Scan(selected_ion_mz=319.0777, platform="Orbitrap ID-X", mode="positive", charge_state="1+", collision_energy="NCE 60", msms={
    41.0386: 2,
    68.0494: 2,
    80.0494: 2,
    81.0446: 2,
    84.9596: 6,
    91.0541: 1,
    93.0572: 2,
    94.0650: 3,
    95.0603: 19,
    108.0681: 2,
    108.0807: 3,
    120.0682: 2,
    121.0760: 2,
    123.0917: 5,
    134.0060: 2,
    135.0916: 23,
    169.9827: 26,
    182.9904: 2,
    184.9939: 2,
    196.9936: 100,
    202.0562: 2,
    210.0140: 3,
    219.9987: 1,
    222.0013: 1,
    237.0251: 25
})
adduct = [M+H]+
neutral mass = 318.0706
precursor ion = C15H16ClN4S+
fragments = 237.0251 C11H10ClN2S+, 196.9936 C8H6ClN2S+, 169.9827 C7H5ClNS+
formula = C15H15ClN4S
rdbe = 10
groups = benzene ring, pyrazole, thiazole, aryl chloride
smiles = Cc1cnn(CC2CN(c3nc4c(Cl)cccc4s3)C2)c1
